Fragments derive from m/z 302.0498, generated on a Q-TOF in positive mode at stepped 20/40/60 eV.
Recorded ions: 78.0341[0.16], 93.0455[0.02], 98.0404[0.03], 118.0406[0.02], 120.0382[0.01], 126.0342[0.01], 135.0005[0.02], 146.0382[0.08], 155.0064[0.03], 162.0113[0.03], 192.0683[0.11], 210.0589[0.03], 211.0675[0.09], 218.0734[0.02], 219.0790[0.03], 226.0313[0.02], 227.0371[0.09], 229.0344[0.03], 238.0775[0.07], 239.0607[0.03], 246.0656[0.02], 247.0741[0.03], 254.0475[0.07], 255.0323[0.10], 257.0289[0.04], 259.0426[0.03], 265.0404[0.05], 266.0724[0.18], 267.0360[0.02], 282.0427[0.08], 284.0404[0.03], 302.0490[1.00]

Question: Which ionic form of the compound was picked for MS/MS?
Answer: [M+H]+
Question: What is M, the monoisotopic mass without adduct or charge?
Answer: 301.0418
Question: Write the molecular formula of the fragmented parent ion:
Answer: C15H10ClFN3O+
Question: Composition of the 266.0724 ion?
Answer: C15H9FN3O+
Question: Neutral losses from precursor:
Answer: FH (hydrogen fluoride) to 282.0427; ClH (hydrogen chloride) to 266.0724
Question: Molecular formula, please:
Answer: C15H9ClFN3O
Question: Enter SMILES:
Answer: O=c1[nH]c(C=Cc2c(F)cccc2Cl)nc2cnccc12
